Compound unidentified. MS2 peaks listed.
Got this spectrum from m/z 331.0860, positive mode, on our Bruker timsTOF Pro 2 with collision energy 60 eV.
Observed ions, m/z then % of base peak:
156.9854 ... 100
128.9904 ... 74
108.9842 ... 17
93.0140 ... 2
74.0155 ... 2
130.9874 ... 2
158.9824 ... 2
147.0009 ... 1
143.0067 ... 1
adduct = [M+H]+
formula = C14H16ClFN2O4
smiles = CN(CC(=O)O)C1CN(C(=O)c2ccc(Cl)cc2F)CC1O
name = 2-{[(4R)-1-(4-chloro-2-fluorobenzoyl)-4-hydroxypyrrolidin-3-yl](methyl)amino}acetic acid
